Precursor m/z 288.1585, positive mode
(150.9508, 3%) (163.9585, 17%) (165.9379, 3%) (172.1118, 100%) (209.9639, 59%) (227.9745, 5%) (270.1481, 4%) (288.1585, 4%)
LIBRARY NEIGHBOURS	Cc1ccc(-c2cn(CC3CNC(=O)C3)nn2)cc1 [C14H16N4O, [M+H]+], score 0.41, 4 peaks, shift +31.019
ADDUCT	[M+H]+
CANDIDATE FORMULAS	C12H21F4NO2 (+1.3 ppm), C7H19F2N7O3 (-1.8 ppm), C17H21NO3 (-3.2 ppm), C8H23FN5O3P (-3.6 ppm), C9H23ClFN5O2 (-4.2 ppm); 9 CHNOPSFCl formulas within 5 ppm
FORMULA	C17H21NO3
INSTRUMENT	Orbitrap ID-X
COLLISION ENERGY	NCE 15
